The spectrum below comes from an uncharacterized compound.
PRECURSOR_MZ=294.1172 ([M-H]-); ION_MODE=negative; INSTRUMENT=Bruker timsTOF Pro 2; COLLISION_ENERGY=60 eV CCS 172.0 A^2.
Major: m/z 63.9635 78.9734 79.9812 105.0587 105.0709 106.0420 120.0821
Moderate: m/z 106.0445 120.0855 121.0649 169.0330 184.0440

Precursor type [M-H]-; M(neutral) = 294.1172 + 1.0073 = 295.1245 Da.
10 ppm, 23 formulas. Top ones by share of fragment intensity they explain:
C15H21NO3S +0.9 ppm, 100%
C12H22FNO4S -3.0 ppm, 100%
C9H22N5O2PS +4.4 ppm, 100%
Tied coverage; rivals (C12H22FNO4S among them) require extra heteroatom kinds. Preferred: C15H21NO3S, +0.9 ppm, RDBE 6.
Reading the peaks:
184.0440 C8H10NO2S-, loss of C7H10O
169.0330 C8H9O2S-, loss of C7H11NO
105.0709 C8H9-, loss of C7H11NO3S
79.9812 H2NO2S-, loss of C15H18O
78.9734 HNO2S-, loss of C15H19O
63.9635 O2S-, loss of C15H20NO
Note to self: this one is CCc1cccc(S(=O)(=O)NC2CC23CCOCC3)c1, C15H21NO3S.
